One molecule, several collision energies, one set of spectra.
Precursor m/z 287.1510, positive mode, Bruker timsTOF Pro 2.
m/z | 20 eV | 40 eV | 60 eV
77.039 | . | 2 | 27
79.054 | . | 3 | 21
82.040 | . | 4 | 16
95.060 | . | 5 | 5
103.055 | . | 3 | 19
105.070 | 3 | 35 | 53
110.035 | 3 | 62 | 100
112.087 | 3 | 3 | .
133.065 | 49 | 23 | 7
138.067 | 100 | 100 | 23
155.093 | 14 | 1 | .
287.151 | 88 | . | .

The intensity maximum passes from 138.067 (C6H8N3O+) at low energy to 110.035 (C4H4N3O+) at high energy.
Question: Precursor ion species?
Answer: [M+H]+
Question: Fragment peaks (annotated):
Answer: 155.093 C6H11N4O+, 138.067 C6H8N3O+, 133.065 C9H9O+, 110.035 C4H4N3O+, 105.070 C8H9+, 103.055 C8H7+, 82.040 C3H4N3+, 79.054 C6H7+
Question: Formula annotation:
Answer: C15H18N4O2
Question: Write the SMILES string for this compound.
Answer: CCn1cc(NC(=O)NC2CCOc3ccccc32)cn1
Question: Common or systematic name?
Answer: 1-(3,4-dihydro-2H-1-benzopyran-4-yl)-3-(1-ethyl-1H-pyrazol-4-yl)urea
